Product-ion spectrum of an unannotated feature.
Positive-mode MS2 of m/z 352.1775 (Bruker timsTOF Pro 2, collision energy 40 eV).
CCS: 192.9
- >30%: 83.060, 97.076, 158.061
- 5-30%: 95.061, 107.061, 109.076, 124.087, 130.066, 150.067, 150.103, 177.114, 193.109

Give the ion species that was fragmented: [M+H]+
Formula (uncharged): C19H21N5O2
Propose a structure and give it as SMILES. Cc1ccc(-c2cc(C(=O)N3CCNCC3c3nccn3C)on2)cc1
